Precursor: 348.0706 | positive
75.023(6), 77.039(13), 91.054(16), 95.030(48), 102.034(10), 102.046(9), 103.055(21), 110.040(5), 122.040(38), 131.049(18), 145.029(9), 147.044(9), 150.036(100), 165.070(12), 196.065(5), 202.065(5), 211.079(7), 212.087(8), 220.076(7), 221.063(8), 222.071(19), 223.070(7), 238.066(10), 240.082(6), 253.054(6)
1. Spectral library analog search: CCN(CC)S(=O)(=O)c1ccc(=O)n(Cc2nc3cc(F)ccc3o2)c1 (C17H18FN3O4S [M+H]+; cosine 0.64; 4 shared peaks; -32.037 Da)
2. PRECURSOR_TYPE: [M+H]+
3. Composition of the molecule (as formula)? C17H14FNO4S
4. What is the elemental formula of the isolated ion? C17H15FNO4S+
5. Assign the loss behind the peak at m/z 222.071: C2H6O4S
6. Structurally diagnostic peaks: 77.039 = phenyl
7. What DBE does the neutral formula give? 11
8. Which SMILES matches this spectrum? CS(=O)(=O)Cc1c(C(=O)Nc2cccc(F)c2)oc2ccccc12
9. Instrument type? Bruker timsTOF Pro 2
10. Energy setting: 60 eV
11. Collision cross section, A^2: 178.8
